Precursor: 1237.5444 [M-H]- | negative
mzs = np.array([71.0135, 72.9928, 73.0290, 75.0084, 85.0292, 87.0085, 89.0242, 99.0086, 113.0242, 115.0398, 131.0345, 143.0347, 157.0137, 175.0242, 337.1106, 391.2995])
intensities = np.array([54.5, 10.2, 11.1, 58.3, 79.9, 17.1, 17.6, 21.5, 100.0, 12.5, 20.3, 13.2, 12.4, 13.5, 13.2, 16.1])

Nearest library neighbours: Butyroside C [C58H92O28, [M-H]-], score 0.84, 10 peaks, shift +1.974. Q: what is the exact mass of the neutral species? 1238.5568. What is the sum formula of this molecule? C57H90O29. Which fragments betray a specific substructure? 175.0242 = glucuronate minus water; 113.0242 = hexuronic-acid or hexose ring fragment. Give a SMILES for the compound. C(O)C1(C)C(OC2OC(C(=O)O)C(O)C(O)C2O)C(O)CC2(C)C1C(O)CC1(C)C2CC=C2C3CC(C)(C)CCC3(C(=O)OC3OC(CO)C(O)C3OC3OC(C)C(OC4OCC(O)C(OC5OCC(O)(CO)C5O)C4O)C(O)C3O)C(O)CC21C. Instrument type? Orbitrap ID-X. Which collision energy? merged NCE 20/45/60.
